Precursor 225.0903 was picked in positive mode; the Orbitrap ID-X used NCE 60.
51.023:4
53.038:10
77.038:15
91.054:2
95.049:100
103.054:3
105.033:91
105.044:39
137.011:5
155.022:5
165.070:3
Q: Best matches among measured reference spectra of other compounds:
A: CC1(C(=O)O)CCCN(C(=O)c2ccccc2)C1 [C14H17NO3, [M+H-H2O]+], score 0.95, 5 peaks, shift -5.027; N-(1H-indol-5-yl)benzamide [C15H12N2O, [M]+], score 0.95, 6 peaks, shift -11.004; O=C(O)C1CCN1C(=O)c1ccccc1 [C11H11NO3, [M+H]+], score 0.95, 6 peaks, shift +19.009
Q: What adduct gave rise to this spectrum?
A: [M+H]+
Q: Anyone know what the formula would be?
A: C15H12O2
Q: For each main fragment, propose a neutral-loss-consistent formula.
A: 105.033 C7H5O+, 95.049 C6H7O+, 77.038 C6H5+
Q: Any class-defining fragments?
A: 105.033 = benzoyl, 91.054 = benzyl/tropylium, 77.038 = phenyl
Q: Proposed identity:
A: 2-Hydroxychalcone
Q: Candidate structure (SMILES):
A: O=C(C=Cc1ccccc1O)c1ccccc1
